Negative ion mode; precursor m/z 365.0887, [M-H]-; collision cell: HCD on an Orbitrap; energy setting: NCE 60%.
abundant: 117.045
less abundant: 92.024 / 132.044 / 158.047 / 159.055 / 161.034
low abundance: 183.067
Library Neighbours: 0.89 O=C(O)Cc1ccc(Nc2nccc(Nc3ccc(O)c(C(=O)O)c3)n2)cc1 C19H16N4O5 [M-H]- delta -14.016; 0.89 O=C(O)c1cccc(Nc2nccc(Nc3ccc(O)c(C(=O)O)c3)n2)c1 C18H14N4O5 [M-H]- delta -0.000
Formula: C18H14N4O5
Precursor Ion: C18H13N4O5-
Groups: carboxylic acid, phenol, aniline nitrogen, benzene ring, pyrimidine
Smiles: O=C(O)c1ccc(Nc2nccc(Nc3ccc(O)c(C(=O)O)c3)n2)cc1
